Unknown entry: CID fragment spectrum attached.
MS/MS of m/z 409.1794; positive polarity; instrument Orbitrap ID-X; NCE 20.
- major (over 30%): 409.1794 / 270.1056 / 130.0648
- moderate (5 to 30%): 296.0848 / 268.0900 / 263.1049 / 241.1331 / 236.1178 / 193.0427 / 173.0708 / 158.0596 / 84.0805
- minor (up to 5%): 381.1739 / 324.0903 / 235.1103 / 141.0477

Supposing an [M+H]+ ion, M works out to 409.1794 - 1.0073 = 408.1721 Da.
Formula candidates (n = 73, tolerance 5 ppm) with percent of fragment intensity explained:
C18H22F2N6O3 -0.1 ppm, 79%
C20H28N2O5S +0.6 ppm, 67%
C10H24ClF3N10O2 -0.8 ppm, 61%
C11H28ClF2N8O2P -2.0 ppm, 72%
C21H24N6OS -2.7 ppm, 100%
Top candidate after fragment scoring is C21H24N6OS at -2.7 ppm with RDBE 13.
Key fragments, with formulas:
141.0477 C6H9N2S+, loss of C15H16N4O
84.0805 C5H10N+, loss of C16H15N5OS
Q: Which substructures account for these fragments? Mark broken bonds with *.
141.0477 *Sc1nc(C)cc(C)n1
84.0805 *NC1CCCC1
These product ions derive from Cc1cc(C)nc(SCc2c(C(=O)NC3CCCC3)nnn2-c2ccccc2)n1, molecular formula C21H24N6OS.
